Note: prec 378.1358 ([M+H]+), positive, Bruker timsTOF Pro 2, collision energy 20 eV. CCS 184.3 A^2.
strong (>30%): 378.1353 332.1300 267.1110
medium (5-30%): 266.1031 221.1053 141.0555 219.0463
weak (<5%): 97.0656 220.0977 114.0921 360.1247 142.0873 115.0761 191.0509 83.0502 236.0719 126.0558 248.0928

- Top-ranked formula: C19H20FNO6
- What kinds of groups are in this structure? carboxylic acid, amide, benzene ring, furan, aryl fluoride
- Best-matching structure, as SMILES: O=C(NC(C(=O)O)C1CCCOC1)c1ccc(COc2ccc(F)cc2)o1
